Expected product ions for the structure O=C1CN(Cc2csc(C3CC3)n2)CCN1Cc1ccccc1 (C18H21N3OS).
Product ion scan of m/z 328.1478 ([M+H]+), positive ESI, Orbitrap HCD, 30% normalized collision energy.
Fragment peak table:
| m/z | rel. int. |
|---|---|
| 70.995 | 2 |
| 91.054 | 4 |
| 134.096 | 2 |
| 138.037 | 100 |
| 140.052 | 4 |
| 148.112 | 7 |
| 175.123 | 4 |
| 181.079 | 4 |
| 195.095 | 8 |
| 209.098 | 2 |
| 228.084 | 5 |
| 300.153 | 13 |
| 328.148 | 5 |
